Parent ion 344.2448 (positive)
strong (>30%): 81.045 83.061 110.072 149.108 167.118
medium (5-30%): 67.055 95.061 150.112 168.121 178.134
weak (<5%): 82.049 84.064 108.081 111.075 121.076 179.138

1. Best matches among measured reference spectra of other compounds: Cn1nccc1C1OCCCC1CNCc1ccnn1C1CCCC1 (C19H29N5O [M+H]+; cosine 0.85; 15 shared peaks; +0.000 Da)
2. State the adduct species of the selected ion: [M+H]+
3. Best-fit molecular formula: C19H29N5O
4. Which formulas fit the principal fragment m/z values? 149.108 C9H13N2+, 110.072 C5H8N3+, 81.045 C4H5N2+
5. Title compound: [(1-cyclopentyl-1H-pyrazol-5-yl)methyl]({[(2R,3S)-2-(1-methyl-1H-pyrazol-4-yl)oxan-3-yl]methyl})amine
6. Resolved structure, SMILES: N(Cc1ccnn1C1CCCC1)CC1CCCOC1c1cnn(C)c1
7. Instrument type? Bruker timsTOF Pro 2
8. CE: 40 eV
9. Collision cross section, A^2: 184.7
